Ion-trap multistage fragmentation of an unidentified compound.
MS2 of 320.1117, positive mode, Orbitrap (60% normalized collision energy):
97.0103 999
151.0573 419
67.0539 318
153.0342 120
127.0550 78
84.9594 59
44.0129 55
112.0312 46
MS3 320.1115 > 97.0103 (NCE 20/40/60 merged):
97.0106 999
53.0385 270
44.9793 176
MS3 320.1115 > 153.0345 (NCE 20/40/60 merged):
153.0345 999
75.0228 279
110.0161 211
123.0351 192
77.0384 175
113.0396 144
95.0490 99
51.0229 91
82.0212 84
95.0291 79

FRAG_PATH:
C17H19FNO2S+ -(C12H14FNO2)-> C5H5S+
C17H19FNO2S+ -(C9H13NS)-> C8H6FO2+
Ionization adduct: [M+H]+
Formula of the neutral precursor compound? C17H18FNO2S
Canonical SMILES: COc1ccc(C(=O)NC2(c3cccs3)CCCC2)cc1F
